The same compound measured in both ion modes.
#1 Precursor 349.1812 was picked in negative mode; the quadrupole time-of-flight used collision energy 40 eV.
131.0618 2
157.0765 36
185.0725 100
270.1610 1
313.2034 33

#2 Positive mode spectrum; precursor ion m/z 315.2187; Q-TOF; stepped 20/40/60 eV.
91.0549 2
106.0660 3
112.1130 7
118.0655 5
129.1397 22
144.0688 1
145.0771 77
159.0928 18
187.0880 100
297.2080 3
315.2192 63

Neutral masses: 314.2118 from 349.1812 as [M+Cl]-, 314.2114 from 315.2187 as [M+H]+.
Best-fit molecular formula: C18H26N4O
Key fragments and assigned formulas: from the [M+Cl]- precursor, 313.2034 C18H25N4O-; 185.0725 C11H9N2O-; 157.0765 C10H9N2-
Connectivity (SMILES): Cc1cccc2[nH]c(CCC(=O)N3CCCC(C(C)N)C3)nc12
